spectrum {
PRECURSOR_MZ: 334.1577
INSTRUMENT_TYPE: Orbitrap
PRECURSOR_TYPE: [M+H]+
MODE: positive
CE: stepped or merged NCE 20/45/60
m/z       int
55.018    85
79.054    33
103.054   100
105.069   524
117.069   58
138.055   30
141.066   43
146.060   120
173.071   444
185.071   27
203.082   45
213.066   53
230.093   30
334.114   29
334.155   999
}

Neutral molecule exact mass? 333.1511
What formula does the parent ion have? C17H24N3O2S+
Which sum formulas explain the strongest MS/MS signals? 173.071 C10H9N2O+; 141.066 C6H9N2O2+; 79.054 C6H7+; 55.018 C3H3O+
Fragment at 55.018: C3H3O+
What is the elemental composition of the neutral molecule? C17H23N3O2S
Molecular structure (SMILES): CCCCN1C(=O)C(CC(=O)NCC)SC1=Nc1ccccc1
